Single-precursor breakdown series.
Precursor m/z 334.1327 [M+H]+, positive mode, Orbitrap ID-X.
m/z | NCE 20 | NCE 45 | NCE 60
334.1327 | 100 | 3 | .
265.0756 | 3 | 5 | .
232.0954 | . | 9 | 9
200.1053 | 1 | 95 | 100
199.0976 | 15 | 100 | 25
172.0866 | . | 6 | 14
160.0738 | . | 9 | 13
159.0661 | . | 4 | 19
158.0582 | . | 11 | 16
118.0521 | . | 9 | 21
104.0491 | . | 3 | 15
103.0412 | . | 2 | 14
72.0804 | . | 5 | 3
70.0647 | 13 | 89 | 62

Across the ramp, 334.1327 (C15H20N5O2S+) is the base peak at the low end and 200.1053 (C11H12N4+) at the high end.
1. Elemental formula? C15H19N5O2S
2. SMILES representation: C=CCNc1n[nH]c(-c2cccc(S(=O)(=O)N3CCCC3)c2)n1
